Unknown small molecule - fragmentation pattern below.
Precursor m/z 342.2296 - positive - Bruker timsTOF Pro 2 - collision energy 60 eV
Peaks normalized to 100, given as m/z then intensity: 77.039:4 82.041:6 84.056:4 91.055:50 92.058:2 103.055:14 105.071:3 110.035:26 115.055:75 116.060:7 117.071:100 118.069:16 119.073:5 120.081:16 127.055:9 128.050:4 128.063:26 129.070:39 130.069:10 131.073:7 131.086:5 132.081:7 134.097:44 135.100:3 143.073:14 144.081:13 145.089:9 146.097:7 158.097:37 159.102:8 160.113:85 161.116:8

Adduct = [M+H]+
Formula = C19H27N5O
Smiles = CN1CCC(NC(=O)Nc2cnn(C(C)(C)C)c2)C1c1ccccc1
